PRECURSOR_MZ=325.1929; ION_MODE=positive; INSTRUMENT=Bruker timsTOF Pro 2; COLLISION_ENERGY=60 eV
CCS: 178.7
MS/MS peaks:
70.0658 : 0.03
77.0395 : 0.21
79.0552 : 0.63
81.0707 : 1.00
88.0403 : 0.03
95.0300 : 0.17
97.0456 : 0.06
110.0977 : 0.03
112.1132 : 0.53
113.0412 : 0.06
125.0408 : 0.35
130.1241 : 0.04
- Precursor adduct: [M+H]+
- Determine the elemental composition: C17H25FN2O3
- Proposed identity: 1-[1-(3-fluorophenoxy)propan-2-yl]-3-[(2-hydroxycyclopentyl)methyl]-3-methylurea
- Top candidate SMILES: OC1CCCC1CN(C)C(=O)NC(C)COc1cccc(F)c1
